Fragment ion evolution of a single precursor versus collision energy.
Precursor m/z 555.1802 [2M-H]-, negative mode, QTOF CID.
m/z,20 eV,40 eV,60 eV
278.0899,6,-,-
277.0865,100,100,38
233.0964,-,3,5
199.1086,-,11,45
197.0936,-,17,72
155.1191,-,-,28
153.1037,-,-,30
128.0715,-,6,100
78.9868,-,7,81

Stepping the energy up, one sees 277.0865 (C10H17N2O5S-) lose its lead to 128.0715 (C6H10NO2-).
FRAGMENTS: 277.0865 C10H17N2O5S-; 199.1086 C9H15N2O3-; 197.0936 C9H13N2O3-; 155.1191 C8H15N2O-; 153.1037 C8H13N2O-; 128.0715 C6H10NO2-; 78.9868 CH3O2S-
FORMULA: C10H18N2O5S
SMILES: N1(C(=O)CN(C)S(C)(=O)=O)CCC(C)(C(=O)O)C1
